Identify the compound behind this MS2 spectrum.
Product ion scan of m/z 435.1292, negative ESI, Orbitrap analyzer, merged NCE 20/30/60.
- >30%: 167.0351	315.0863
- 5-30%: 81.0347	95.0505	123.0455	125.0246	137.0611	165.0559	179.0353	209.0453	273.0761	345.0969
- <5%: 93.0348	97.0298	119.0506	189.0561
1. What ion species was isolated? [M-H]-
2. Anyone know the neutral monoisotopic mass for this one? 436.1369
3. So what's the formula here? C21H24O10
4. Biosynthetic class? Shikimates and Phenylpropanoids; Flavonoids
5. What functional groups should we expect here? ketone; phenol; alcohol; benzene ring
6. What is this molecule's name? Nothofagin
7. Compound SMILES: O=C(CCc1ccc(O)cc1)c1c(O)cc(O)c(C2OC(CO)C(O)C(O)C2O)c1O
